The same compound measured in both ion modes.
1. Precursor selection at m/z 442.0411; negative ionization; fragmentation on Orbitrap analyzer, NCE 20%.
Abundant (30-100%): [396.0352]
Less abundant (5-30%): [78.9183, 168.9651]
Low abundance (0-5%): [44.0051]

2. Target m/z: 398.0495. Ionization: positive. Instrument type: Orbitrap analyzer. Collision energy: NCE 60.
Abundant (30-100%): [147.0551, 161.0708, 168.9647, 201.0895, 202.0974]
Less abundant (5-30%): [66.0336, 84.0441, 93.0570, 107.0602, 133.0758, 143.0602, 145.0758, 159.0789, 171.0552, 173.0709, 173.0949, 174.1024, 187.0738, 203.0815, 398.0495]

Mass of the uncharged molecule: 397.0429 from 442.0411 as [M+HCOO]-; 397.0422 from 398.0495 as [M+H]+.
Elemental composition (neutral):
C19H16BrN3O2
Interpreted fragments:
from the [M+HCOO]- precursor, 396.0352 C19H15BrN3O2-; 168.9651 C7H6Br-; 78.9183 Br-
Structure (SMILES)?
c1(NC(=O)Cc2ccc(Br)cc2)ccc(-c2ccc(=O)n(C)n2)cc1
